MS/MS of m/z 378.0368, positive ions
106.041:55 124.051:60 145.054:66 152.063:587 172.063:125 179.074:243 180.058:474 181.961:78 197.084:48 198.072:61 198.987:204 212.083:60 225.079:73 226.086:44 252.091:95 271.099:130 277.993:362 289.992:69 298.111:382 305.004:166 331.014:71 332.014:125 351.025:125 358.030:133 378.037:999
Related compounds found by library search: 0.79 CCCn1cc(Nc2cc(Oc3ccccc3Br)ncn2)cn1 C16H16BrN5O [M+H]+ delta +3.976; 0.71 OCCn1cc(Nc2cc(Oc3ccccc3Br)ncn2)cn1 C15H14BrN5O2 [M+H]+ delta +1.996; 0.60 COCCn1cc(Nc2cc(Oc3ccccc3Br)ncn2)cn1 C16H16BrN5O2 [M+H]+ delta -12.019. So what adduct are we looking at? [M+H]+. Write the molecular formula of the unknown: C15H13BrFN5O. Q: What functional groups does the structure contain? benzene ring, pyrazole, pyrimidine, aryl bromide. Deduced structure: FCCn1cc(Nc2cc(Oc3ccccc3Br)ncn2)cn1. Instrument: Bruker timsTOF Pro 2. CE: 40 eV. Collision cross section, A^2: 171.5.
